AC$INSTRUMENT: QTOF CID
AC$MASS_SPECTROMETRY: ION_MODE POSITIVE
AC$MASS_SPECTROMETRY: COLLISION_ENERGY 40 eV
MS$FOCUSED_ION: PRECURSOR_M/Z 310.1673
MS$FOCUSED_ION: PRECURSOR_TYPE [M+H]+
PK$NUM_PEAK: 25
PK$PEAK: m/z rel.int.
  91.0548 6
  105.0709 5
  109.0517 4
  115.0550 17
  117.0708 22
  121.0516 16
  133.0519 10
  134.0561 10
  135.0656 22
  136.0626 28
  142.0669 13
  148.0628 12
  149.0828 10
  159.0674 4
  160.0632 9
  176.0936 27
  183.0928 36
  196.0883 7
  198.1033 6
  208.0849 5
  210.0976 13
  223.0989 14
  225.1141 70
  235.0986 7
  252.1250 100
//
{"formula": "C17H19N5O", "fragments": "252.1250 C14H14N5+, 176.0936 C8H10N5+, 148.0628 C6H6N5+, 142.0669 C10H8N+, 136.0626 C5H6N5+, 121.0516 C5H5N4+, 117.0708 C9H9+, 115.0550 C9H7+", "smiles": "Cc1ccccc1C1CN(c2nccn3cnnc23)C(C)CO1"}
